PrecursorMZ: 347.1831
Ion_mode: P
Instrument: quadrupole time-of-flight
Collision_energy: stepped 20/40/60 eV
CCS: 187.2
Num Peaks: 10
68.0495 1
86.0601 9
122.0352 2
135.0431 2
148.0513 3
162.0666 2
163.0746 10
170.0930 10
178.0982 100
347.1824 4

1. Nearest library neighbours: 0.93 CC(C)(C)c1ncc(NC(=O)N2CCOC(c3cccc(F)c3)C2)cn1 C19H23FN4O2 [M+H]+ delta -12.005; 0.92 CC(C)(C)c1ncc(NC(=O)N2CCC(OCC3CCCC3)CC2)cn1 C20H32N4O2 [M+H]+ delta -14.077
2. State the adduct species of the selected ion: [M+H]+
3. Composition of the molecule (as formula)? C16H22N6O3
4. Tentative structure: Cc1noc(C2CC(O)CN2C(=O)Nc2ccc(C(C)(C)C)nn2)n1
